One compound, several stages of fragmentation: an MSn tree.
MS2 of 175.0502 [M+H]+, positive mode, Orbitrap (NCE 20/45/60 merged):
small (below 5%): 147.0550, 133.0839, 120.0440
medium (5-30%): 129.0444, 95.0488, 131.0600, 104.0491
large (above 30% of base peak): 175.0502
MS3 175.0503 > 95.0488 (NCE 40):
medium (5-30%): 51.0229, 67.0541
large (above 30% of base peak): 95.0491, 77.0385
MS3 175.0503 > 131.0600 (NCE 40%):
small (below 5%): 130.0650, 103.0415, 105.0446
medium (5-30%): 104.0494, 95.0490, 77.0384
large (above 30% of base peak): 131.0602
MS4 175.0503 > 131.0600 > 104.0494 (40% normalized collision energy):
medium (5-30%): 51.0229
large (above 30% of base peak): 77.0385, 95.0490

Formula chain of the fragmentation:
C9H7N2O2+ -(CO2)-> C8H7N2+ -(CHN)-> C7H6N+
formula	C9H6N2O2
smiles	O=C(O)c1ccc2nccnc2c1
name	Quinoxaline-6-carboxylic acid
